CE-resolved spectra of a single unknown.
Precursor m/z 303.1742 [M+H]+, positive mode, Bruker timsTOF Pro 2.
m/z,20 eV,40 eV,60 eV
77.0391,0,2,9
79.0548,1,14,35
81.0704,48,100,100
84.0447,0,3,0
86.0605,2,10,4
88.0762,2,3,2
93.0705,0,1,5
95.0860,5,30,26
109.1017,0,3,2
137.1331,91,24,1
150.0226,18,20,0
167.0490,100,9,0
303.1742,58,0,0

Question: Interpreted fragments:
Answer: 150.0226 C4H8NO3S+; 137.1331 C10H17+; 95.0860 C7H11+; 81.0704 C6H9+; 79.0548 C6H7+
Question: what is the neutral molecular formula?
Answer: C14H26N2O3S
Question: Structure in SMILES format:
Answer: CC1(C)C2CCC1(C)C(NS(=O)(=O)N1CCOCC1)C2
